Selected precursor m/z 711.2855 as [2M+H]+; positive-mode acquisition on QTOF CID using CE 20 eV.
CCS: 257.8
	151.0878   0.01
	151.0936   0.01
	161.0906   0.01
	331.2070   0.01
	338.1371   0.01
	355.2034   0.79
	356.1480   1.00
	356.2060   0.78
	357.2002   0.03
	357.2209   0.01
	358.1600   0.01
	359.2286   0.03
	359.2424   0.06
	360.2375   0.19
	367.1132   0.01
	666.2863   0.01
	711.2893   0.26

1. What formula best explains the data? C16H17N7O3
2. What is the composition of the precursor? C32H35N14O6+
3. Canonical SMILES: C(CCNC(=O)c1cc(C(N)=O)n(-c2ccccc2)n1)c1nc(=O)[nH][nH]1
